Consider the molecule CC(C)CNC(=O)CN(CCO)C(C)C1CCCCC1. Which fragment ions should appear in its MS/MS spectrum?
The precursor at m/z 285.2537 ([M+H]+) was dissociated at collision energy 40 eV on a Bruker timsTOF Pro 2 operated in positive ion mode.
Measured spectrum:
(69.070 : 225) [C5H9+]
(74.061 : 999) [C3H8NO+]
(74.097 : 97) [C4H12N+]
(111.117 : 52) [C8H15+]
(175.144 : 102) [C8H19N2O2+]
